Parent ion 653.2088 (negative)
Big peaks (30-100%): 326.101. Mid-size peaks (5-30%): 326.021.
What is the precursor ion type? [2M-H]-. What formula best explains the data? C16H16F3NO3. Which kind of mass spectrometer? Bruker timsTOF Pro 2. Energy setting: 20 eV. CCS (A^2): 238.1.
